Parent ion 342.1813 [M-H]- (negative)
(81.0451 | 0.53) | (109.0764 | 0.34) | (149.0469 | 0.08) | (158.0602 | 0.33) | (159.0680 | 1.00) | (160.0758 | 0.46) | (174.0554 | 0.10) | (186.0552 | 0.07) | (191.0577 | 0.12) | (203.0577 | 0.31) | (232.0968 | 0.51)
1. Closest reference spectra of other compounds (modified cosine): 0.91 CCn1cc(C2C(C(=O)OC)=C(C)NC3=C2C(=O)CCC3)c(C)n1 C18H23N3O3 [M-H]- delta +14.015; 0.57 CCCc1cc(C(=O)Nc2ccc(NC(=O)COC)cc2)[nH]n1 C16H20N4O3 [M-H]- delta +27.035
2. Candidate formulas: C19H28ClF2N (+2.2 ppm), C19H25N3O3 (-3.0 ppm), C15H21N9O (+4.9 ppm); 19 CHNOPSFCl formulas within 5 ppm
3. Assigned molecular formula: C19H25N3O3
4. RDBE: 9
5. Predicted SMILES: Cc1c(C2C(C(=O)OCC)=C(C)NC3=C2C(=O)CCC3)cnn1CC
6. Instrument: Orbitrap ID-X
7. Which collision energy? 60% (normalized)
